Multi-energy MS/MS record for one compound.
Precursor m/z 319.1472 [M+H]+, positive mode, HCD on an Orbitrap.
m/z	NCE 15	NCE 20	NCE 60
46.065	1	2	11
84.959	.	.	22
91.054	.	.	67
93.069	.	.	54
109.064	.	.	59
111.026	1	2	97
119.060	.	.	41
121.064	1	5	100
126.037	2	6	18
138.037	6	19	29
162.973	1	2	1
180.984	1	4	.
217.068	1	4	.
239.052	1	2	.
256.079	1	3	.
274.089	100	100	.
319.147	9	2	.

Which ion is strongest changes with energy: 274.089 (C15H16NO2S+) at the low end, 121.064 (C8H9O+) at the high end.
{"formula": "C17H22N2O2S", "smiles": "Cc1ccccc1OCC(=O)NCC(c1cccs1)N(C)C"}
